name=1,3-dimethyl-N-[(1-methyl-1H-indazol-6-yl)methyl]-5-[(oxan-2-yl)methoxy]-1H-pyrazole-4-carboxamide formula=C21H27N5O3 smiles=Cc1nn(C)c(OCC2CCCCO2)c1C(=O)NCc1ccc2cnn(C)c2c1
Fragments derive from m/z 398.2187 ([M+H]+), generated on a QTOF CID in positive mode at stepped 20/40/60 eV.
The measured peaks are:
# low (below 5%)
81.0704 [C6H9+] 91.0547 [C7H7+] 97.0650 [C6H9O+] 113.0713 [C5H9N2O+] 211.1445 [C11H19N2O2+] 237.1235 [C12H17N2O3+]
# mid (5-30%)
99.0809 [C6H11O+] 300.1459 [C15H18N5O2+] 398.2191 [C21H28N5O3+]
# high (above 30% of base peak)
145.0764 [C9H9N2+]
CCS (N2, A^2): 194.3
